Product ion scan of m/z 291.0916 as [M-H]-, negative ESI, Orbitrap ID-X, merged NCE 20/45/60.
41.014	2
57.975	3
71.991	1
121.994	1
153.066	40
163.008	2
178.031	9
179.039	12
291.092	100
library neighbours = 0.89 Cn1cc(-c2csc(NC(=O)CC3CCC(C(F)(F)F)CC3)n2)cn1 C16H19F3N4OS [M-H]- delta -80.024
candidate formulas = C13H16N4O2S (-1.8 ppm), C7H15F3N4O5 (-2.0 ppm), C13H22ClO3P (-2.2 ppm), C8H19F3N4S2 (-5.0 ppm); 21 CHNOPSFCl formulas within 5 ppm
formula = C13H16N4O2S
smiles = Cn1cc(-c2csc(NC(=O)C3CCOCC3)n2)cn1
